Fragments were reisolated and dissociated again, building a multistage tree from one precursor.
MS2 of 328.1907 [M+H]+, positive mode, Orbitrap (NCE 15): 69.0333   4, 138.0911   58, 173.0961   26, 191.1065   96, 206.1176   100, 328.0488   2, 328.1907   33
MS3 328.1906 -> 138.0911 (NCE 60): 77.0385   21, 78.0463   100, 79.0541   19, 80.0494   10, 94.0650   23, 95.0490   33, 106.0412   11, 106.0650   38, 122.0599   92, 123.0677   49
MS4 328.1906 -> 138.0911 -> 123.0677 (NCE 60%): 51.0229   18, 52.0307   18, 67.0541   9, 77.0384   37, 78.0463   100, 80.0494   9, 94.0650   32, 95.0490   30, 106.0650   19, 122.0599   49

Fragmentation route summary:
C20H26NO3+ -(C12H14O2)-> C8H12NO+ -(CH3)-> C7H9NO+
1. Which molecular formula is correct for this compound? C20H25NO3
2. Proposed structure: CCc1ccc(OCCCC(=O)Nc2cc(C)ccc2OC)cc1
3. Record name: 4-(4-ethylphenoxy)-N-(2-methoxy-5-methylphenyl)butanamide
